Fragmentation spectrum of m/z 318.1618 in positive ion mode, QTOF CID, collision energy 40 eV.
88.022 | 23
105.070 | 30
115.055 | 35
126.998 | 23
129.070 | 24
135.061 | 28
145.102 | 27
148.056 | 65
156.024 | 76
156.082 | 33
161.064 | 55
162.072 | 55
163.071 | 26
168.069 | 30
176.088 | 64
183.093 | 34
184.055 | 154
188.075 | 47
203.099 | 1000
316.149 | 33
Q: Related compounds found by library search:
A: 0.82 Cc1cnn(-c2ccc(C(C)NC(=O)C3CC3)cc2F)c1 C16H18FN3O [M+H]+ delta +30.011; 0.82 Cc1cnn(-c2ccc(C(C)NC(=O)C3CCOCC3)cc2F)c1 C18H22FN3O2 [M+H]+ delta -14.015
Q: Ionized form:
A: [M+H]+
Q: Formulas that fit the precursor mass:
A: C17H20FN3O2 (+1.8 ppm), C14H21F2N3O3 (-1.8 ppm), C12H26F2NO4P (-7.0 ppm), C10H25F2N5S2 (+8.1 ppm); 29 CHNOPSFCl formulas within 10 ppm
Q: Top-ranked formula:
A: C17H20FN3O2
Q: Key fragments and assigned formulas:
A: 203.099 C12H12FN2+, 184.055 C12H7FN+, 176.088 C11H11FN+, 156.024 C10H3FN+, 148.056 C9H7FN+
Q: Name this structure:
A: N-{1-[3-fluoro-4-(4-methyl-1H-pyrazol-1-yl)phenyl]ethyl}oxolane-2-carboxamide
Q: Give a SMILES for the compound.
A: Cc1cnn(-c2ccc(C(C)NC(=O)C3CCCO3)cc2F)c1
